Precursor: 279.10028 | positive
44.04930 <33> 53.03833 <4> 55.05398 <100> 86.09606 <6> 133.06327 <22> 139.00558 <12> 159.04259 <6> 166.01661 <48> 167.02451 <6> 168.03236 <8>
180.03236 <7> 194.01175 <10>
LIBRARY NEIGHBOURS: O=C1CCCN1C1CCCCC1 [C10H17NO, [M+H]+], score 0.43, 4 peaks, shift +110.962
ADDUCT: [M+H]+
NEUTRAL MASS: 278.0934
CANDIDATE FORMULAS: C13H15ClN4O (-1.6 ppm), C11H19FN2OS2 (+2.6 ppm), C5H17Cl2FN8 (-2.6 ppm), C12H19ClO5 (+3.2 ppm); 18 CHNOPSFCl formulas within 5 ppm
FORMULA: C13H15ClN4O
FRAGMENTS: 194.01175 C8H5ClN3O+; 168.03236 C7H7ClN3+; 166.01661 C7H5ClN3+; 133.06327 C7H7N3+; 86.09606 C5H12N+; 55.05398 C4H7+; 53.03833 C4H5+; 44.04930 C2H6N+
SMILES: c1(Cl)ccc(NC(=O)N(C)CC2CC2)c2[nH]ncc12
INSTRUMENT: Orbitrap ID-X
COLLISION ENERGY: NCE 60%
